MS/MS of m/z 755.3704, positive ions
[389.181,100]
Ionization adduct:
[2M+Na]+
Which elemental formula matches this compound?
C17H26N4O5
Instrument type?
Bruker timsTOF Pro 2
CE:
20 eV
CCS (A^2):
266.6
